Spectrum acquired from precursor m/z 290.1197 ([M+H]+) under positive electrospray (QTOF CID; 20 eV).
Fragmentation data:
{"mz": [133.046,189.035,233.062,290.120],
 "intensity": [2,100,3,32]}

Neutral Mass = 289.1114
Formula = C16H16FNO3
Fragments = 233.062 C13H10FO3+, 189.035 C11H6FO2+
Smiles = CC1CN(C(=O)c2ccc(-c3ccc(F)cc3)o2)CCO1
